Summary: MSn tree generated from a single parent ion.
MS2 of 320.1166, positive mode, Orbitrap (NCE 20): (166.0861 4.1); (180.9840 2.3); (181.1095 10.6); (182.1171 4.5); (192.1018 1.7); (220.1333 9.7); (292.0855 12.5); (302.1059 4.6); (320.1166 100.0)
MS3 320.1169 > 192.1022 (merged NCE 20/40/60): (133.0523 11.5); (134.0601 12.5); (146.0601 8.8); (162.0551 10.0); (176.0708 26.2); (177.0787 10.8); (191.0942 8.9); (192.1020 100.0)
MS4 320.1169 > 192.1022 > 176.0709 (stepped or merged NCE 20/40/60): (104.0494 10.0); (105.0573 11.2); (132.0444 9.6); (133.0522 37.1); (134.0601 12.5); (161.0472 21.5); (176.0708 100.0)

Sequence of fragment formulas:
C13H22NO6S+ -(C2H8O4S)-> C11H14NO2+ -(CH4)-> C10H10NO2+
{"adduct": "[M+H]+", "formula": "C13H21NO6S", "smiles": "CCN(CC(O)CS(=O)(=O)O)c1cc(OC)cc(OC)c1", "name": "DAOS"}
